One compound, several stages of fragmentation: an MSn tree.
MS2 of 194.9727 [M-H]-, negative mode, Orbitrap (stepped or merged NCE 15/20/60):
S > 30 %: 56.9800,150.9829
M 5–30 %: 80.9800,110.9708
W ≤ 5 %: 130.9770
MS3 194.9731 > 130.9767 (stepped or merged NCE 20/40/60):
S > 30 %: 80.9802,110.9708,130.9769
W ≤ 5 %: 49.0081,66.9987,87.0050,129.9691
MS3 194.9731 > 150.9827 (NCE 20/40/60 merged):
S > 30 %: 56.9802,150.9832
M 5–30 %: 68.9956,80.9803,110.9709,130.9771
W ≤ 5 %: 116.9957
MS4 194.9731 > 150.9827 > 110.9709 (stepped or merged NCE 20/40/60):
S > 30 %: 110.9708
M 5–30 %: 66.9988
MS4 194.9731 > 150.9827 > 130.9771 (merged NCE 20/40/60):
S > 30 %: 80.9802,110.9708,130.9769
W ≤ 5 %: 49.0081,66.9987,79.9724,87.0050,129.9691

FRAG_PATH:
C6H2F3O2S- -(CHFO2)-> C5HF2S-
C6H2F3O2S- -(CO2)-> C5H2F3S- -(F2H2)-> C5FS-
C6H2F3O2S- -(CO2)-> C5H2F3S- -(FH)-> C5HF2S-
{"formula": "C6H3F3O2S", "class": "Thiophenes / Thiophene carboxylic acids and derivatives", "smiles": "O=C(O)c1ccc(C(F)(F)F)s1"}
